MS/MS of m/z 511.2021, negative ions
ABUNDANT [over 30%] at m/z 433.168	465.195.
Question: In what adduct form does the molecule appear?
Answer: [M+HCOO]-
Question: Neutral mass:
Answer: 466.2039
Question: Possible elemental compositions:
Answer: C25H30N4O3S (+0.1 ppm), C23H32F2N4S2 (+0.5 ppm), C30H27FN2O2 (-3.8 ppm), C15H37ClFN6O3PS (-4.1 ppm), C19H32F2N4O5S (-4.8 ppm); 112 CHNOPSFCl formulas within 5 ppm
Question: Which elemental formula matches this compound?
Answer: C25H30N4O3S
Question: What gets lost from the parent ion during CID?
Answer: CH2O2 (formic acid from the adduct) to 465.195
Question: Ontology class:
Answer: Organic acids and derivatives > Carboxylic acids and derivatives > Amino acids, peptides, and analogues
Question: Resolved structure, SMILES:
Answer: c1ncc(CNCc2ccc(C(=O)NC(CCSC)C(=O)OC)c(-c3ccccc3C)c2)[nH]1
Question: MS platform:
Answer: Orbitrap ID-X
Question: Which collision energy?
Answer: NCE 15%
